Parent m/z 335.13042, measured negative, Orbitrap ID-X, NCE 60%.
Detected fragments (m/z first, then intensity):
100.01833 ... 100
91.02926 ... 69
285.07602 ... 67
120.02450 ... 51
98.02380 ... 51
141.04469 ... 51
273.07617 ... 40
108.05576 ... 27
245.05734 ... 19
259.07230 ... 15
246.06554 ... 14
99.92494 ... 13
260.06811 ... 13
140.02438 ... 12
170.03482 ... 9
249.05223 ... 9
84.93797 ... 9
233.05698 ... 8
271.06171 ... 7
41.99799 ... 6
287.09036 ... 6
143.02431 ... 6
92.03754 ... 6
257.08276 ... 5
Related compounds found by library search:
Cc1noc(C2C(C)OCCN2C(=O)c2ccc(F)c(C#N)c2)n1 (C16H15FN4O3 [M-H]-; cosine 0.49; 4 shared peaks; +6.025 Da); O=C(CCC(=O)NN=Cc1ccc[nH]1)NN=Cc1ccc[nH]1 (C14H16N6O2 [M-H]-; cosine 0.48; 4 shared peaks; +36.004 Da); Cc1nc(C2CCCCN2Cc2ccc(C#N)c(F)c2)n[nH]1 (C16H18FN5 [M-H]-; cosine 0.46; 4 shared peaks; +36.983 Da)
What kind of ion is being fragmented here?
[M-H]-
Neutral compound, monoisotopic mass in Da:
336.1386
Candidate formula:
C19H17FN4O
Write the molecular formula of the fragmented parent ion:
C19H16FN4O-
